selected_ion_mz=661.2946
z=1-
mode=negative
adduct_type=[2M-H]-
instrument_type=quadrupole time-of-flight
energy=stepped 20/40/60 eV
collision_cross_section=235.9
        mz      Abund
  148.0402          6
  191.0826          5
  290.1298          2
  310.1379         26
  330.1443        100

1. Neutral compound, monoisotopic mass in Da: 331.1508
2. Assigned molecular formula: C15H20F3N3O2
3. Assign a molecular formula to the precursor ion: C30H39F6N6O4-
4. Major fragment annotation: 191.0826 C10H11N2O2-, 148.0402 C8H6NO2-
5. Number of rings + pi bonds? 6
6. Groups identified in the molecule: phenol; tertiary amine; urea; benzene ring; trifluoromethyl
7. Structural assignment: O=C(NCc1cccc(O)c1)N1CCCN(CC(F)(F)F)CC1
8. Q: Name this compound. N-[(3-hydroxyphenyl)methyl]-4-(2,2,2-trifluoroethyl)-1,4-diazepane-1-carboxamide
